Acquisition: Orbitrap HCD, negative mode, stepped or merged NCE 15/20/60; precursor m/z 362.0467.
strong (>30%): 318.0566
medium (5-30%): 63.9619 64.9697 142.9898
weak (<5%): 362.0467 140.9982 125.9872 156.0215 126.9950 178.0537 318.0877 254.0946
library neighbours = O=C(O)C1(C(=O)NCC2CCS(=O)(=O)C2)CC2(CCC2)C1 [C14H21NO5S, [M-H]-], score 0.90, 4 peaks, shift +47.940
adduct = [M-H]-
neutral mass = 363.0543
candidate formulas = C8H10F5N7O2S (+0.8 ppm), C14H18ClNO6S (-1.0 ppm), C16H6F5N5 (-1.0 ppm), C15H14ClN5O2S (-4.7 ppm); 62 CHNOPSFCl formulas within 5 ppm
formula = C14H18ClNO6S
fragments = 318.0566 C13H17ClNO4S-; 64.9697 HO2S-; 63.9619 O2S-
neutral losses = CO2 (carbon dioxide) to 318.0566
smiles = COc1cc(S(=O)(=O)NC(C)C2CCOC2)c(Cl)cc1C(=O)O
